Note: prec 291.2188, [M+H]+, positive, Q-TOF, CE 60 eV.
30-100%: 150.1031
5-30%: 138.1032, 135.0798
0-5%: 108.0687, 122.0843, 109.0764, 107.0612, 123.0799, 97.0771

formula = C16H26N4O
smiles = CCc1cc(NCCC(=O)NC2CCCCC2)nc(C)n1
